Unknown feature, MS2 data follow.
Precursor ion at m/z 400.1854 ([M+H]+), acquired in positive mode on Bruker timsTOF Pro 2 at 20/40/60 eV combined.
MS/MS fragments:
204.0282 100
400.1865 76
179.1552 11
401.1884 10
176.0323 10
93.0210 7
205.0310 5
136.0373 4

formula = C19H24F3N3O3
groups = amide, lactam, pyridine, piperidine, trifluoromethyl
smiles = O=C1CCCCN1CC1CCN(C(=O)c2ccc(OCC(F)(F)F)nc2)CC1
